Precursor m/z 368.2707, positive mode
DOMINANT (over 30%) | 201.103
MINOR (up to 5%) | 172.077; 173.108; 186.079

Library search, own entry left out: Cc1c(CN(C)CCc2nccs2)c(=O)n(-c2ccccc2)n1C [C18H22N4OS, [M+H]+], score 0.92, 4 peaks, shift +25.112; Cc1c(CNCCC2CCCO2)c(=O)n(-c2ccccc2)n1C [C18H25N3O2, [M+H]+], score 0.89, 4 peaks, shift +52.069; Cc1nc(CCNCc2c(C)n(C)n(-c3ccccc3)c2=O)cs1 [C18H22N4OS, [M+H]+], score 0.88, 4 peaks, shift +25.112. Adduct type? [M+H]+. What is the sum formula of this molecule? C23H33N3O. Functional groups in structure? secondary amine; benzene ring; pyrazole. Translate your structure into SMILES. Cc1c(CNC2CCC3(CCCCC3)CC2)c(=O)n(-c2ccccc2)n1C. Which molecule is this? 1,5-dimethyl-2-phenyl-4-[({spiro[5.5]undecan-3-yl}amino)methyl]-2,3-dihydro-1H-pyrazol-3-one. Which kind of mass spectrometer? Bruker timsTOF Pro 2. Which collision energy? 40 eV. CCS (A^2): 200.0.
